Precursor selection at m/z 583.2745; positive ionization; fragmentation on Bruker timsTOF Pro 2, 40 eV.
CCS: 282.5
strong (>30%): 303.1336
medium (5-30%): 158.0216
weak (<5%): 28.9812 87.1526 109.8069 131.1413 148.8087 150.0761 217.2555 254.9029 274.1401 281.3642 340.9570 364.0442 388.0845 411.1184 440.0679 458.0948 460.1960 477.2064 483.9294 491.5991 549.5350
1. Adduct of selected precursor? [2M+Na]+
2. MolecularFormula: C14H20N2O4
3. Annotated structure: COCC1CC(OC)CN1C(=O)c1ccc(C)[nH]c1=O
